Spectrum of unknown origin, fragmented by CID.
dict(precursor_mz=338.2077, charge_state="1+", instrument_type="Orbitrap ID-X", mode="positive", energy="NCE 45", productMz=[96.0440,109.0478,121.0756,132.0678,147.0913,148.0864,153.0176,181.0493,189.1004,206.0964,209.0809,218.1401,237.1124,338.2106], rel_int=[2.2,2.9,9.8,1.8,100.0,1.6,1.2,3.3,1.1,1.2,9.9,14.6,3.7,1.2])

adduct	[M+H]+
formula	C18H23N7
name	1-{5-METHYL-6-PROPYL-[1,2,4]TRIAZOLO[1,5-A]PYRIMIDIN-7-YL}-4-(PYRIDIN-2-YL)PIPERAZINE
smiles	CCCc1c(C)nc2ncnn2c1N1CCN(c2ccccn2)CC1
